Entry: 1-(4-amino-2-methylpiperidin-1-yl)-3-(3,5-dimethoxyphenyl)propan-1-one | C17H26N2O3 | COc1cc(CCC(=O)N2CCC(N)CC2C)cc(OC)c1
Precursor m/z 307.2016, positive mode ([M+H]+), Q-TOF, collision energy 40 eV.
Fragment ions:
peak_mz	Relative (%)	annotation
193.087	15.2	C11H13O3+
165.092	65.6	C10H13O2+
151.076	100.0	C9H11O2+
150.066	6.4
135.082	6.3	C9H11O+
105.070	10.7	C8H9+
98.096	90.7	C6H12N+
79.054	5.9	C6H7+
